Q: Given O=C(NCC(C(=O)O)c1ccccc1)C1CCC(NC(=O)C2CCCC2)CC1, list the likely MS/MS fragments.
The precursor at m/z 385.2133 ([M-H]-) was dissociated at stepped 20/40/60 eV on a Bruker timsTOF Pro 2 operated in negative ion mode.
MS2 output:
s (>30%): [219.1508 [C13H19N2O-]; 237.1614 [C13H21N2O2-]]
m (5-30%): [112.0772 [C6H10NO-]; 385.2154 [C22H29N2O4-]]
Ion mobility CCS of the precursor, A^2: 197.1
